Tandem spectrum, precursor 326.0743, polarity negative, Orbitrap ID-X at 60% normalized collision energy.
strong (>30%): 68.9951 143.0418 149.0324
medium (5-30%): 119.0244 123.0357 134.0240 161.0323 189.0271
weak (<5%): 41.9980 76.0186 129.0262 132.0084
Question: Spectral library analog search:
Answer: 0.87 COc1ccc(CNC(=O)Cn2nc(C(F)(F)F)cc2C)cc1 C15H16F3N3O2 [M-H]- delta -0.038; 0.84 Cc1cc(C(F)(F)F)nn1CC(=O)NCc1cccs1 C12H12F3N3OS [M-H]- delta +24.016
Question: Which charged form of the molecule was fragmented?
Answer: [M-H]-
Question: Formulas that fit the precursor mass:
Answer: C8H13F3N7O2P (-1.4 ppm), C12H9N9O3 (-3.8 ppm), C14H12F3N3O3 (-4.6 ppm), C9H18N3O8P (-4.8 ppm); 38 CHNOPSFCl formulas within 5 ppm
Question: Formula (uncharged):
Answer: C14H12F3N3O3
Question: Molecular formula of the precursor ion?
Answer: C14H11F3N3O3-
Question: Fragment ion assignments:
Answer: 161.0323 C6H4F3N2-; 149.0324 C5H4F3N2-; 143.0418 C6H5F2N2-; 134.0240 C7H4NO2-; 123.0357 C6H4FN2-; 119.0244 C6H3N2O-; 76.0186 C5H2N-; 68.9951 CF3-
Question: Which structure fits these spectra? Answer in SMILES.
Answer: C(F)(F)(F)c1cc(C)n(CC(=O)Nc2ccc3c(c2)OCO3)n1
Question: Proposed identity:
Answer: N-(1,3-benzodioxol-5-yl)-2-[5-methyl-3-(trifluoromethyl)-1H-pyrazol-1-yl]acetamide
